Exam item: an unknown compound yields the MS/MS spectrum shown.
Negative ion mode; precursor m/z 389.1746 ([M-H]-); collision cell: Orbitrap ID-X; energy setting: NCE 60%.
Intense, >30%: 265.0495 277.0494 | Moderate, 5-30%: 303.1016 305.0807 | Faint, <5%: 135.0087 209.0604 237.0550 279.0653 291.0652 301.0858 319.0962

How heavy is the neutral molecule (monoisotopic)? 390.1831
Provide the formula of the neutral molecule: C25H26O4
Compound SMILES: CC(C)=CCCC(C)=CCc1cc(-c2coc3cc(O)ccc3c2=O)ccc1O
Name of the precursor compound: Corylifol A
source_family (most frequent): Fabaceae
